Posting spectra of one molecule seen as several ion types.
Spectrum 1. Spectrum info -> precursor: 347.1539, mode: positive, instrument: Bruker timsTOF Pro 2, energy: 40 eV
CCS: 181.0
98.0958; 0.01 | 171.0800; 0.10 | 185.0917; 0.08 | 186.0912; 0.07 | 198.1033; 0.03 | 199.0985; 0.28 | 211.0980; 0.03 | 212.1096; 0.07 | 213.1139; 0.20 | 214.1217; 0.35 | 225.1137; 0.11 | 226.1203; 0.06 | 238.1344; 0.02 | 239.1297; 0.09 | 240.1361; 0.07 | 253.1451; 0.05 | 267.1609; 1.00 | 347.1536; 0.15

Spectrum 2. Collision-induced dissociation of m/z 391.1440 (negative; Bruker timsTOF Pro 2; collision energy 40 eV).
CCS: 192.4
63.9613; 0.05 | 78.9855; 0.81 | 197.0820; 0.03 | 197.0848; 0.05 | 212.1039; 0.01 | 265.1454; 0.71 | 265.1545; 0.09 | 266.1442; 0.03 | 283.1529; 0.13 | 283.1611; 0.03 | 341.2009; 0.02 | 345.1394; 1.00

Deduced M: 346.1466 from 347.1539 as [M+H]+; 346.1458 from 391.1440 as [M+HCOO]-.
1. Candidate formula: C17H22N4O2S
2. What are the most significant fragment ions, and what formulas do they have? from the [M+HCOO]- precursor, 345.1394 C17H21N4O2S-, 265.1454 C16H17N4-, 78.9855 CH3O2S-, 63.9613 O2S-
3. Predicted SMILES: CS(=O)(=O)C1CCCN(c2cc(Nc3ccccc3)ncn2)CC1
